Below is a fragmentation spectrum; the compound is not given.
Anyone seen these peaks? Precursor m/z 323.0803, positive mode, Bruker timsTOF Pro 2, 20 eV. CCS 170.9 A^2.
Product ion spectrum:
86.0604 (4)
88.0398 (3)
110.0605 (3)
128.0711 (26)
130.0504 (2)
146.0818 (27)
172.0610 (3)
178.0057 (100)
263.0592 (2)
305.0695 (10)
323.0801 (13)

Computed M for [M+H]+: 323.0803 - 1.0073 = 322.0730
Of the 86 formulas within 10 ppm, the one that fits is C15H15ClN2O4 (+3.1 ppm, RDBE 9).
Assign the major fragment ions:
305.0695 C15H14ClN2O3+, loss of water (H2O)
178.0057 C9H5ClNO+, loss of C6H11NO3
146.0818 C6H12NO3+, loss of C9H4ClNO
128.0711 C6H10NO2+, loss of C9H6ClNO2
86.0604 C4H8NO+, loss of C11H8ClNO3
Suggested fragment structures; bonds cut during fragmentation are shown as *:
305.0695 *C(=O)CC1CN(C(=O)c2cc3cc(Cl)ccc3[nH]2)CCO1
178.0057 *C(=O)c1cc2cc(Cl)ccc2[nH]1
146.0818 *N1CCOC(CC(=O)O)C1
86.0604 *C1CN(*)CCO1
In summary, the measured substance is O=C(O)CC1CN(C(=O)c2cc3cc(Cl)ccc3[nH]2)CCO1, of composition C15H15ClN2O4.
